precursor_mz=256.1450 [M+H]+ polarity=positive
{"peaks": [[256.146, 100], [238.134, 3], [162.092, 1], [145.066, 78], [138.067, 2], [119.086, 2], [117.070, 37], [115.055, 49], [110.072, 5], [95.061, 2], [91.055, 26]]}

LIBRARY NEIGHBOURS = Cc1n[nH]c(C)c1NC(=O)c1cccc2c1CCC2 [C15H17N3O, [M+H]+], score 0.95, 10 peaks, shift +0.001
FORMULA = C15H17N3O
DIAGNOSTIC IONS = 91.055 = benzyl/tropylium
RDBE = 9
SMILES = c1cc(C(=O)Nc2c(C)n[nH]c2C)cc2c1CCC2
INSTRUMENT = Bruker timsTOF Pro 2
COLLISION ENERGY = stepped 20/40/60 eV
CCS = 172.3
